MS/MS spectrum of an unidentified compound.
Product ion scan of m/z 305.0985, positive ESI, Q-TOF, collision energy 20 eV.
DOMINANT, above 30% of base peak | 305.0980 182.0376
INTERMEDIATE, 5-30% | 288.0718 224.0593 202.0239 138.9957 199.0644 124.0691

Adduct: [M+H]+
Neutral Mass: 304.0902
Formula: C12H15ClF2N4O
Smiles: NC(=NCCNC(=O)c1ccc(Cl)cc1)NCC(F)F
Name: N-[2-({amino[(2,2-difluoroethyl)amino]methylidene}amino)ethyl]-4-chlorobenzamide
